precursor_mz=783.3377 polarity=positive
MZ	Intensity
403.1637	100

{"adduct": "[2M+Na]+", "formula": "C22H24N2O4", "precursor_ion": "C44H48N4NaO8+", "instrument": "Bruker timsTOF Pro 2", "collision_energy": "40 eV", "ccs": "281.7"}
